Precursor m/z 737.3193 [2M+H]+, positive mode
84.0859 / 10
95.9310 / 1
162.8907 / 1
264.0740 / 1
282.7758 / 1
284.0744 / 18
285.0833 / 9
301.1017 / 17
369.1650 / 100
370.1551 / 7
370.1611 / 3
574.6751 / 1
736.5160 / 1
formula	C18H25FN2O3S
fragments	301.1017 C13H18FN2O3S+
smiles	O=C(Cc1ccc(F)cc1)N1CCCC(S(=O)(=O)NC2CCCC2)C1
instrument	Bruker timsTOF Pro 2
collision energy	40 eV
ccs	272.1
